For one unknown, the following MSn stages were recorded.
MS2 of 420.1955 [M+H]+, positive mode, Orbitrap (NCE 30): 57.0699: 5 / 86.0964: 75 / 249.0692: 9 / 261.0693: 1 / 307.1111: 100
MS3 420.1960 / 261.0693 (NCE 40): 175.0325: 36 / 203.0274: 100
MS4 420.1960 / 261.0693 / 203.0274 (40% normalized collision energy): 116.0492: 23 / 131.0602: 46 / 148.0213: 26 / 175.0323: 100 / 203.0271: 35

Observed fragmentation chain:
C21H30N3O4S+, minus C8H17NO2 gives C13H13N2O2S+, minus C3H6O gives C10H7N2OS+
formula	C21H29N3O4S
smiles	c12nc3sc(C(=O)OCC)c(NC(=O)CNCC(C)C)c3cc1COC(C)(C)C2
